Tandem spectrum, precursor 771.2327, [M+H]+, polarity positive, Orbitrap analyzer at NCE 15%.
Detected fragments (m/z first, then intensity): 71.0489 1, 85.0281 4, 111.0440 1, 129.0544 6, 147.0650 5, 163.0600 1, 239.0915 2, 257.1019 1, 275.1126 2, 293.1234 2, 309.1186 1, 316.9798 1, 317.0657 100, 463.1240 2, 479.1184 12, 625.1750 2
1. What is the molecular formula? C34H42O20
2. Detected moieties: phenol; alcohol; methoxy; glycoside; benzene ring
3. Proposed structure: COc1cc(-c2oc3cc(O)cc(O)c3c(=O)c2OC2OC(COC3OC(C)C(O)C(O)C3O)C(O)C(O)C2OC2OC(C)C(O)C(O)C2O)ccc1O
4. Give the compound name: Typhaneoside
